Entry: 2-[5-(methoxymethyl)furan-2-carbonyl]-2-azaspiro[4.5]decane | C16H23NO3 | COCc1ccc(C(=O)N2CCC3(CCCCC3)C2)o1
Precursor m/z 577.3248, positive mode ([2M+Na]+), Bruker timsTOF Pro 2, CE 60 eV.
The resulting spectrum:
81.0333:3 <C5H5O+>
121.0619:4
121.0651:6 <C8H9O+>
138.0673:5
246.1459:8 <C13H21NNaO2+>
300.1580:100 <C16H23NNaO3+>
